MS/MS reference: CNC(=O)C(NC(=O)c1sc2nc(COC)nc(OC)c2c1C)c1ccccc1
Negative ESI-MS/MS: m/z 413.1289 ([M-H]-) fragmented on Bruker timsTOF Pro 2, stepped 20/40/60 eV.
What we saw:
104.0502 ... 0.13 C7H6N-
105.0361 ... 0.02
122.0072 ... 0.05
132.0441 ... 0.04 C8H6NO-
161.0175 ... 0.03 C8H5N2S-
162.9972 ... 0.30
177.0122 ... 0.05 C8H5N2OS-
189.0665 ... 1.00
208.0320 ... 0.17
223.0538 ... 0.87 C10H11N2O2S-
413.1298 ... 0.64 C20H21N4O4S-
